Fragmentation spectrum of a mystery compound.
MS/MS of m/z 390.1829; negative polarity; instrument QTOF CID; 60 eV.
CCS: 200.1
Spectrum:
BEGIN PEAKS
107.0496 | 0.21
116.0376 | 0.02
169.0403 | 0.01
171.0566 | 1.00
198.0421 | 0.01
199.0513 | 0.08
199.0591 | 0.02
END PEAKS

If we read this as [M-H]-, the neutral should be 390.1829 + 1.0073 = 391.1902 Da.
Even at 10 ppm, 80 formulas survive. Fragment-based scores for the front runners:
C16H25N9OS -0.3 ppm, 100%
C20H26FN3O4 -1.4 ppm, 100%
C23H25N3O3 +1.5 ppm, 99%
C18H26ClN7O +3.7 ppm, 100%
C17H26N7O2P +4.1 ppm, 100%
Tie-break: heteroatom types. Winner C23H25N3O3 (+1.5 ppm, RDBE 13); runner-up C16H25N9OS needs more element kinds.
Top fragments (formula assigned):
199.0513 C11H7N2O2-, loss of C12H17NO
171.0566 C10H7N2O-, loss of C13H17NO2
107.0496 C7H7O-, loss of C16H17N3O2
Explained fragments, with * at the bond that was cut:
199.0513 *C(=O)CCc1nc2ccccc2c(=O)[nH]1
171.0566 *CCc1nc2ccccc2c(=O)[nH]1
107.0496 *Oc1ccc(C)cc1
The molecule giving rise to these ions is Cc1ccc(OC2CCN(C(=O)CCc3nc4ccccc4c(=O)[nH]3)CC2)cc1 (C23H25N3O3).
